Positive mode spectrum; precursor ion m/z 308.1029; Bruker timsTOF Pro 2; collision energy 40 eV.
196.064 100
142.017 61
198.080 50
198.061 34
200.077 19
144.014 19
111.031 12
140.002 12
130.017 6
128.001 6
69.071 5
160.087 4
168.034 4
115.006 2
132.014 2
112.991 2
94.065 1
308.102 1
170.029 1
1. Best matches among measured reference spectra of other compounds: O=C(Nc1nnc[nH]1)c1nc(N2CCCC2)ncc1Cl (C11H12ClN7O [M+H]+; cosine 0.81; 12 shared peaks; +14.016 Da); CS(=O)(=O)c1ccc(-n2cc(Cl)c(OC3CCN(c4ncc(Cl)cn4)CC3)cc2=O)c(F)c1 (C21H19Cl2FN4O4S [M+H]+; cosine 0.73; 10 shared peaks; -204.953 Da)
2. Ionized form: [M+H]+
3. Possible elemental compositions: C12H14ClN7O (+2.6 ppm), C10H18N3O6P (+7.5 ppm), C10H21F3NO2PS (-8.6 ppm); 49 CHNOPSFCl formulas within 10 ppm
4. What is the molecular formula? C12H14ClN7O
5. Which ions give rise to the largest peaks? 198.080 C9H13ClN3+, 196.064 C9H11ClN3+, 142.017 C5H5ClN3+
6. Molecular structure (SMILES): O=C(Nc1nnc[nH]1)c1nc(N2CCCCC2)ncc1Cl
